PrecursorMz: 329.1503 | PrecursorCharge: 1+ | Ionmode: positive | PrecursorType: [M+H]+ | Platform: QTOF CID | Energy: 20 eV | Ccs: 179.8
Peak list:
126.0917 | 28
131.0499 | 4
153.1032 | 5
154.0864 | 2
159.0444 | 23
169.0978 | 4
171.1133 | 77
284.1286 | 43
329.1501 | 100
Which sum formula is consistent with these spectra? C18H20N2O4. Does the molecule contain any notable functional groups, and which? amide; benzene ring; pyrrolidine; furan. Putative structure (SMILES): NC(=O)C12CCOCC1CN(C(=O)Cc1cc3ccccc3o1)C2.
